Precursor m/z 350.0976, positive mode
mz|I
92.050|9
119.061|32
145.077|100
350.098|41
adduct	[M+H]+
candidate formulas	C16H16FN3O3S (+2.0 ppm), C14H18F3N3S2 (+2.6 ppm), C13H23ClF3NS2 (-2.7 ppm), C27H11N (+3.4 ppm), C9H20ClN3O9 (+4.3 ppm); 99 CHNOPSFCl formulas within 10 ppm
formula	C16H16FN3O3S
smiles	COc1ccc(S(=O)(=O)NCc2cn3ccc(C)cc3n2)cc1F
instrument	Bruker timsTOF Pro 2
collision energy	20/40/60 eV combined
ccs	182.5
